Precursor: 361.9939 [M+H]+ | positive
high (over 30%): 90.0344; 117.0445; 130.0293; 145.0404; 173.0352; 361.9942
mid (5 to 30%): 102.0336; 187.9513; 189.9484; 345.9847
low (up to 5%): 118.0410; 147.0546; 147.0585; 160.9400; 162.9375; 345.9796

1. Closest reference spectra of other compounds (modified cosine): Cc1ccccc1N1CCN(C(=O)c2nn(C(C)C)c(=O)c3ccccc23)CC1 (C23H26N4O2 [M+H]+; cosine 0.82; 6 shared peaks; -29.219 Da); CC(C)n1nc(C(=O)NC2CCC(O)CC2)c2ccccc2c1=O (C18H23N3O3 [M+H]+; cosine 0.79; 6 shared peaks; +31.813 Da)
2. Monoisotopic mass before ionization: 360.9862
3. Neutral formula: C15H9BrFN3O2
4. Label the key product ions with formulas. 173.0352 C9H5N2O2+; 130.0293 C8H4NO+; 90.0344 C6H4N+
5. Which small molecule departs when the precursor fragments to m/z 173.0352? C6H5BrFN
6. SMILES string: O=C(Nc1ccc(Br)cc1F)c1n[nH]c(=O)c2ccccc12
7. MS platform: Bruker timsTOF Pro 2
8. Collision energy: 20/40/60 eV combined
9. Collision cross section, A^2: 171.8
